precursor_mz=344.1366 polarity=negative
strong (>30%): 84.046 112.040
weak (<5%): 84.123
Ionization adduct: [M+HCOO]-
Formulas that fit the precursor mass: C15H17N5O2 (+0.6 ppm), C12H21ClF3N3 (+2.6 ppm), C9H23Cl2N7 (-2.7 ppm), C8H22FN7S2 (+7.3 ppm); 25 CHNOPSFCl formulas within 10 ppm
Elemental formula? C15H17N5O2
Main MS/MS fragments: 112.040 C5H6NO2-, 84.046 C4H6NO-
SMILES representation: CNC(=O)C1CC(=O)N(C2CN(c3ccncc3C#N)C2)C1
Instrument: Bruker timsTOF Pro 2
CE: 60 eV
CCS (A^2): 180.5
